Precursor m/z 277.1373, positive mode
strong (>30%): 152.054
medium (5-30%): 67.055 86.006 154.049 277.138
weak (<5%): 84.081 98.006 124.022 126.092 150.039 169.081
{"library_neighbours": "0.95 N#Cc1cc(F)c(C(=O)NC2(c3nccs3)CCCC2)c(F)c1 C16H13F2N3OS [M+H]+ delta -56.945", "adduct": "[M+H]+", "formula": "C15H20N2OS", "smiles": "O=C(CC1C=CCC1)NC1(c2nccs2)CCCC1", "instrument": "Bruker timsTOF Pro 2", "collision_energy": "stepped 20/40/60 eV", "ccs": "162.4"}
